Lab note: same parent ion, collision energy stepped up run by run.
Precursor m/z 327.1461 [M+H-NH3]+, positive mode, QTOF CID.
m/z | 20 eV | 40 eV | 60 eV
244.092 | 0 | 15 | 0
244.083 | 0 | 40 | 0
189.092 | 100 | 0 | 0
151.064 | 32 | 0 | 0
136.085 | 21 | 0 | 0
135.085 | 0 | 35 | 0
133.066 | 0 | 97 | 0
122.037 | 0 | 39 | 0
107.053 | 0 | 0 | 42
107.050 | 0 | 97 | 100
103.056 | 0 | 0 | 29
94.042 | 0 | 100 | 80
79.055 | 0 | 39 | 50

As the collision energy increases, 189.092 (C12H13O2+) gives way to 107.050 (C7H7O+) as the dominant ion.
fragments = 189.092 C12H13O2+; 133.066 C9H9O+; 122.037 C5H4N3O+; 107.050 C7H7O+; 103.056 C8H7+; 94.042 C4H4N3+; 79.055 C6H7+
formula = C17H21N5O3
smiles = CCOc1ccc(CC(CNC(=O)c2nccnc2N)C(N)=O)cc1
